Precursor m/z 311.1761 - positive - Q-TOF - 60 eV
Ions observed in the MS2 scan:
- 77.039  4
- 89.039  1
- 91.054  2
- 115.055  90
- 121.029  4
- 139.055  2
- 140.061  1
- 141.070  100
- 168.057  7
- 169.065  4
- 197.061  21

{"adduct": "[M+H]+", "formula": "C19H22N2O2", "smiles": "CN1CCCN(C(=O)c2ccc(Oc3ccccc3)cc2)CC1"}
